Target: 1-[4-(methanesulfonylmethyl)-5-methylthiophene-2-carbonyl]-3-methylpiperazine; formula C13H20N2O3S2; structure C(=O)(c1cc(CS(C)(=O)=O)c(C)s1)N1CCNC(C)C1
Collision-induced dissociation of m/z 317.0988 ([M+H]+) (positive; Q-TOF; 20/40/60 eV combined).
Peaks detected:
317.099 35
237.106 12
217.000 100
138.014 33
137.006 25
110.019 46
109.011 11
